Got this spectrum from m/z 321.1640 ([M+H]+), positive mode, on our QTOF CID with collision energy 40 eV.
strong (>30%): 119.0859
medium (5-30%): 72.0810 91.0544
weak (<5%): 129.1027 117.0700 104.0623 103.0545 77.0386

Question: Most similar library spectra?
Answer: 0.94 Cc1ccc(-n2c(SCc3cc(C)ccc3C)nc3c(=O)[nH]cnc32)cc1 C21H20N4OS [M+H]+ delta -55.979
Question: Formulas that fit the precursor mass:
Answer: C17H24N2O2S (+2.7 ppm), C14H23ClF2N4 (-3.8 ppm), C19H22F2O2 (-6.4 ppm), C12H22F2N6S (-8.6 ppm); 35 CHNOPSFCl formulas within 10 ppm
Question: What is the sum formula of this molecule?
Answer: C17H24N2O2S
Question: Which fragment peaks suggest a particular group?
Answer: 91.0544 = benzyl/tropylium
Question: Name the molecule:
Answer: 2-{[(2,5-dimethylphenyl)methyl]sulfanyl}-N-[2-oxo-2-(pyrrolidin-1-yl)ethyl]acetamide
Question: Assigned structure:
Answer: c1(CSCC(=O)NCC(=O)N2CCCC2)cc(C)ccc1C
